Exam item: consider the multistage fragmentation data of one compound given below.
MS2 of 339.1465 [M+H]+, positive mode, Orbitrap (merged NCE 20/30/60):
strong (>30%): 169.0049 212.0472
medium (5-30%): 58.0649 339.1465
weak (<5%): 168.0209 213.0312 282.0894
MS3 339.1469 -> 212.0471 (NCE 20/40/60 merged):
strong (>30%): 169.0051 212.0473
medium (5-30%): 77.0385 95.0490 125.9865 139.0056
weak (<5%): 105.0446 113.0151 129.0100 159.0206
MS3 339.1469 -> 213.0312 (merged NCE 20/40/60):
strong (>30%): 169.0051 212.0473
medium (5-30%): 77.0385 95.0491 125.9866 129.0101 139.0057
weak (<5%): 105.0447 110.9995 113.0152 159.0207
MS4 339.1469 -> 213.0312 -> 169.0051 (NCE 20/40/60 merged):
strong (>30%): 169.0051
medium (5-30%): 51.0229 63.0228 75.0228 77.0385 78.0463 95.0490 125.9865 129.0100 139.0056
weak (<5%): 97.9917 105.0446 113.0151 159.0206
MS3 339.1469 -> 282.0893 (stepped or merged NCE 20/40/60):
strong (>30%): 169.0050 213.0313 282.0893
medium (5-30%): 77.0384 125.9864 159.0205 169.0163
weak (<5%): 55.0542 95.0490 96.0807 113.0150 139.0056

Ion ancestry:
C17H24ClN2O3+ -(C7H13NO)-> C10H11ClNO2+
C17H24ClN2O3+ -(C7H14N2)-> C10H10ClO3+ -(C2H4O)-> C8H6ClO2+
C17H24ClN2O3+ -(C3H7N)-> C14H17ClNO3+
Formula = C17H23ClN2O3
Smiles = CCN1CCC2(CC1)OCCN2C(=O)c1ccc(OC)c(Cl)c1
Name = 4-(3-chloro-4-methoxybenzoyl)-8-ethyl-1-oxa-4,8-diazaspiro[4.5]decane
